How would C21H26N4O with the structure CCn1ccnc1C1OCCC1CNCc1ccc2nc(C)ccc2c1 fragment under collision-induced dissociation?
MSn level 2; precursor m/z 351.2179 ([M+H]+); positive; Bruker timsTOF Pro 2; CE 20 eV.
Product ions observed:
strong (30-100%): 167.118 [C9H15N2O+] 351.218 [C21H27N4O+]. medium (5-30%): 156.081 [C11H10N+] 322.192 [C20H24N3O+]. weak (0-5%): 185.108 [C12H13N2+].
Collision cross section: 187.9
